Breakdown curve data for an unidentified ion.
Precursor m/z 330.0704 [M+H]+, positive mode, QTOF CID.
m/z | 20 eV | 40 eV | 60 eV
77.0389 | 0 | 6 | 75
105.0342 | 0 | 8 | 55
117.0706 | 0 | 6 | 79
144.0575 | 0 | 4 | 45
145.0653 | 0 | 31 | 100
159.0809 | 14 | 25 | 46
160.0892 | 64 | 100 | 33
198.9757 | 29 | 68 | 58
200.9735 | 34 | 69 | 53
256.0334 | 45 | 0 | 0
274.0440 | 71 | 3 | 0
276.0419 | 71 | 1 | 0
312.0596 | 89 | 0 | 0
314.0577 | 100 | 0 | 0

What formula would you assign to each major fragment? 312.0596 C14H19BrNO2+, 274.0440 C11H17BrNO2+, 256.0334 C11H15BrNO+, 198.9757 C8H8BrO+, 160.0892 C11H12O+, 159.0809 C11H11O+, 145.0653 C10H9O+, 144.0575 C10H8O+. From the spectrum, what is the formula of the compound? C14H20BrNO3. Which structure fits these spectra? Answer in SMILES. COc1ccc(CC(CO)CNC(=O)CC)cc1Br.
